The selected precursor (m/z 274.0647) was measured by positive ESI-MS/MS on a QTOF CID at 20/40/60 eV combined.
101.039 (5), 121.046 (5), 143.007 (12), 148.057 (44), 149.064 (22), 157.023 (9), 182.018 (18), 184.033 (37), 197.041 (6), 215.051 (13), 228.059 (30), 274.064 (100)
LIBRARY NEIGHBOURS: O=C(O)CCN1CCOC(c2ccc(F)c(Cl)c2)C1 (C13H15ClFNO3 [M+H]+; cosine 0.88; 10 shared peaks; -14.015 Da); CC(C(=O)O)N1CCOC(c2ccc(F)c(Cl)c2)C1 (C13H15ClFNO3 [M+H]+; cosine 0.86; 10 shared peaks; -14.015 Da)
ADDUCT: [M+H]+
FORMULA: C12H13ClFNO3
FRAGMENTS: 228.059 C11H12ClFNO+; 215.051 C10H11ClFNO+; 184.033 C9H8ClFN+; 182.018 C9H6ClFN+; 157.023 C8H7ClF+; 149.064 C9H8FN+; 148.057 C9H7FN+; 143.007 C7H5ClF+
NAME: 2-[2-(3-chloro-4-fluorophenyl)morpholin-4-yl]acetic acid
SMILES: c1(F)ccc(C2CN(CC(=O)O)CCO2)cc1Cl
